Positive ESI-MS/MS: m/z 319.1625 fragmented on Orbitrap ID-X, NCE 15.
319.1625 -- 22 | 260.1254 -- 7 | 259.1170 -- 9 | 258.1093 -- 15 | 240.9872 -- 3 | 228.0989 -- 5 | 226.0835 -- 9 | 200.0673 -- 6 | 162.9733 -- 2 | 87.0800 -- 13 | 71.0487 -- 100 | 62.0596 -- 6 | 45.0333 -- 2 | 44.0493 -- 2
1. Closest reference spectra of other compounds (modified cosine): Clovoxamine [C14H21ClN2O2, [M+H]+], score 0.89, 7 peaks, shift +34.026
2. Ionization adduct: [M+H]+
3. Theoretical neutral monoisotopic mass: 318.1555
4. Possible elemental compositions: C9H23FN4O7 (+0.5 ppm), C15H21F3N2O2 (-0.9 ppm), C10H22ClF3N6 (+1.8 ppm), C18H20F2N2O (+2.7 ppm), C10H19FN8O3 (-3.7 ppm); 17 CHNOPSFCl formulas within 5 ppm
5. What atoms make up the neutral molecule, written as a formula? C15H21F3N2O2
6. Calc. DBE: 5
7. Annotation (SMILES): COCCCCC(=NOCCN)c1ccc(C(F)(F)F)cc1
8. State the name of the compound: fluvoxamine
